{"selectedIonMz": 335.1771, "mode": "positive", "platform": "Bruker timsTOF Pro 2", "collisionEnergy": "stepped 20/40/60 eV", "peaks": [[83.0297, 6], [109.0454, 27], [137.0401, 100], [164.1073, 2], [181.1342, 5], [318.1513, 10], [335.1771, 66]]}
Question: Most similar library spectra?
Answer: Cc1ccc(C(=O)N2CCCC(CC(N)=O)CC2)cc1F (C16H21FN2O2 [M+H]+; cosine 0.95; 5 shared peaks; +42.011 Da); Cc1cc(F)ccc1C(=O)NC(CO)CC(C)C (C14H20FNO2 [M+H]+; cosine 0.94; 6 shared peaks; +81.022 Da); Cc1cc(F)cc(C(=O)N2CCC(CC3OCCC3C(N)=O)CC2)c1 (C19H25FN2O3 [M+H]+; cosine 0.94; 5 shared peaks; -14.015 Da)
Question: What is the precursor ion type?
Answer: [M+H]+
Question: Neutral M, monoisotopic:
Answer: 334.1693
Question: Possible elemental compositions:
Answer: C19H27O3P (+0.1 ppm), C18H23FN2O3 (+1.7 ppm), C15H28Cl2N4 (+2.2 ppm), C16H28FO4P (-3.3 ppm), C12H25F3N2O5 (-5.2 ppm); 39 CHNOPSFCl formulas within 10 ppm
Question: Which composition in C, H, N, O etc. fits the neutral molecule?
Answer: C18H23FN2O3
Question: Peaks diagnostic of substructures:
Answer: 109.0454 = fluorobenzyl
Question: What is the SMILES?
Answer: C1CN(C(=O)c2cccc(C)c2F)CCC1C1OCCC1C(N)=O
